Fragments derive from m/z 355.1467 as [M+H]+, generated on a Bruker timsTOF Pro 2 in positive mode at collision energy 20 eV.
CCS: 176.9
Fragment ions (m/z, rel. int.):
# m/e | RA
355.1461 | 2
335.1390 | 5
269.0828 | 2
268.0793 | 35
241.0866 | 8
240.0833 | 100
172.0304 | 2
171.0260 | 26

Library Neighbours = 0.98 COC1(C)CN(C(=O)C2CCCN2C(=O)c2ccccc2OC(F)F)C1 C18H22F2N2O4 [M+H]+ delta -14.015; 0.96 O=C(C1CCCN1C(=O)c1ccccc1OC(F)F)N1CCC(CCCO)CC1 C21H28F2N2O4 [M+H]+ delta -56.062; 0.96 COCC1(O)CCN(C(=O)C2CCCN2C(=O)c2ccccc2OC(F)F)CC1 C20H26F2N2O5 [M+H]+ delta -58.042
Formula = C17H20F2N2O4
Precursor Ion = C17H21F2N2O4+
Fragments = 268.0793 C13H12F2NO3+, 240.0833 C12H12F2NO2+, 171.0260 C8H5F2O2+
Smiles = O=C(C1CCCN1C(=O)c1ccccc1OC(F)F)N1CC(CO)C1
Name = (1-{1-[2-(difluoromethoxy)benzoyl]pyrrolidine-2-carbonyl}azetidin-3-yl)methanol
